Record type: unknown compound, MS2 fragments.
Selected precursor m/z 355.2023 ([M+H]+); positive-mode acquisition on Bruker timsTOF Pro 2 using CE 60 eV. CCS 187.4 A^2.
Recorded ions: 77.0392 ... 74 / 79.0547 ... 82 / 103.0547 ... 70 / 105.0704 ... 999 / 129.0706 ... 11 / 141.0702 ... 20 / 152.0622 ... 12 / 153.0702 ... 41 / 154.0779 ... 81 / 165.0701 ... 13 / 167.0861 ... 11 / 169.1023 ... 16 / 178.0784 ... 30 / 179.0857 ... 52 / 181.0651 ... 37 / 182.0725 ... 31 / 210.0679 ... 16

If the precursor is [M+H]+, then M = 355.2023 - 1.0073 = 354.1950 Da.
Mass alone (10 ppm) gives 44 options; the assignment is C21H26N2O3, error +1.9 ppm, RDBE 10.
Proposed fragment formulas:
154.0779 C12H10+, loss of C9H17N2O3
105.0704 C8H9+, loss of C13H18N2O3
103.0547 C8H7+, loss of C13H20N2O3
79.0547 C6H7+, loss of C15H20N2O3
77.0392 C6H5+, loss of C15H22N2O3; phenyl
Structural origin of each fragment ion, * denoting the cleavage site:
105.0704 *Cc1cccc(C)c1
103.0547 *Cc1cccc(C)c1
These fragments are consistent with (3S,4S)-4-(dimethylamino)-1-{3-[(3-methylphenyl)methoxy]benzoyl}pyrrolidin-3-ol, C21H26N2O3 (Cc1cccc(COc2cccc(C(=O)N3CC(O)C(N(C)C)C3)c2)c1).
Chiral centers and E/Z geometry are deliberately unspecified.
